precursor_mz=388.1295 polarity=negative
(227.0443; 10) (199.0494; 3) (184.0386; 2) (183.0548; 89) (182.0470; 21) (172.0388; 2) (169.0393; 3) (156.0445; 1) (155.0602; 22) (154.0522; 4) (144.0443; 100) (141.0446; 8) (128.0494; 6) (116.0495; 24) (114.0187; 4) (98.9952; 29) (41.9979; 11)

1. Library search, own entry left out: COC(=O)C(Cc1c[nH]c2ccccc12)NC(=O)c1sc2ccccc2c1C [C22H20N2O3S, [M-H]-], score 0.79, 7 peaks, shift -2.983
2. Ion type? [M-H]-
3. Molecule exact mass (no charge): 389.1376
4. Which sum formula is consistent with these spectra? C22H19N3O4
5. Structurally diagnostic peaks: 41.9979 = cyanate
6. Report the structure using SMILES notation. COC(=O)C(Cc1c[nH]c2ccccc12)NC(=O)c1cc(=O)[nH]c2ccccc12
7. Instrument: Orbitrap ID-X
8. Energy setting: NCE 60%
